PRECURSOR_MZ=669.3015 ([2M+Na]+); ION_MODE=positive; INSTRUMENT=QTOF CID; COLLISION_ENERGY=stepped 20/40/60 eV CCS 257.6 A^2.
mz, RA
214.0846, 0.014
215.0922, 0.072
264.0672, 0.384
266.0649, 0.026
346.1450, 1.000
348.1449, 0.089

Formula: C17H25NO3S
What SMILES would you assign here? CCOc1cccc(CNC(=O)CS(=O)C2CCCCC2)c1
